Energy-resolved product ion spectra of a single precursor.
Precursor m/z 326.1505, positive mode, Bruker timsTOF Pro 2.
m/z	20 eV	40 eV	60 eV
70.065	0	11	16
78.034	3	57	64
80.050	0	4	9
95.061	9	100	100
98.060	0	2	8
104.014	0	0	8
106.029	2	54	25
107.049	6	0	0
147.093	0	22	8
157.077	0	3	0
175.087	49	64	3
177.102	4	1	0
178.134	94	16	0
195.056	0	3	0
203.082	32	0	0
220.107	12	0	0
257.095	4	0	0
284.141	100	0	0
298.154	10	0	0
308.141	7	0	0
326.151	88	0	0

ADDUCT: [M+H-H2O]+
FRAGMENTS: 298.154 C17H20N3O2+, 284.141 C16H18N3O2+, 220.107 C11H14N3O2+, 203.082 C11H11N2O2+, 175.087 C10H11N2O+, 147.093 C9H11N2+, 106.029 C6H4NO+, 78.034 C5H4N+
FORMULA: C18H21N3O4
SMILES: C1CCN(C(=O)c2cccc(C(=O)N3CCC4C(C3)C4C(=O)O)n2)C1
NAME: rac-(1R,6S,7S)-3-[6-(pyrrolidine-1-carbonyl)pyridine-2-carbonyl]-3-azabicyclo[4.1.0]heptane-7-carboxylic acid
